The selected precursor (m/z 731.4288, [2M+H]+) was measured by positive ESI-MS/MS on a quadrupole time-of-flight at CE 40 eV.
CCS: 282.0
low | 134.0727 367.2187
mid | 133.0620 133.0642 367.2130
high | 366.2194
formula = C22H27N3O2
fragments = 366.2194 C22H28N3O2+, 133.0642 C9H9O+
rdbe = 11
name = 1-(3,5-dimethylbenzoyl)-N-[1-(pyridin-4-yl)ethyl]piperidine-3-carboxamide
smiles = Cc1cc(C)cc(C(=O)N2CCCC(C(=O)NC(C)c3ccncc3)C2)c1
